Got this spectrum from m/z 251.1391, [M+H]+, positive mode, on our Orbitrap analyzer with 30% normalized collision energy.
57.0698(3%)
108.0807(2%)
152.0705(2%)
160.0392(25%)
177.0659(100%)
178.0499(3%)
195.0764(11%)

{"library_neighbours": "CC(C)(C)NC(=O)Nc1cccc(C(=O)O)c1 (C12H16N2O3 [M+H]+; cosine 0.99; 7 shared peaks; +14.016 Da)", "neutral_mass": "250.1317", "formula": "C13H18N2O3", "fragments": "195.0764 C9H11N2O3+; 177.0659 C9H9N2O2+; 160.0392 C9H6NO2+; 57.0698 C4H9+", "smiles": "Cc1ccc(C(=O)O)cc1NC(=O)NC(C)(C)C"}
